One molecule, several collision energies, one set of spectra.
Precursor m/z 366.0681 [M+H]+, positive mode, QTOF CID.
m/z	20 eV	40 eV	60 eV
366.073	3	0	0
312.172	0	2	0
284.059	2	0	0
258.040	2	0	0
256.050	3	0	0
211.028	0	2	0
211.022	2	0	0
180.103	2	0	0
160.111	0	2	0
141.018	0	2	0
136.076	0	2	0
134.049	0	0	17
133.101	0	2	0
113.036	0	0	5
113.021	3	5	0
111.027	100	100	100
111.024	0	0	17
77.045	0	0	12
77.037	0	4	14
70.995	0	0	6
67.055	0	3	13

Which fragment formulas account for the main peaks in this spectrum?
111.027 C6H7S+; 77.037 C6H5+
Composition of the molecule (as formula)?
C16H16ClN3O3S
Elucidated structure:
CC(=O)Nc1ccc(NC(=O)C(=O)NC(C)c2cccs2)cc1Cl
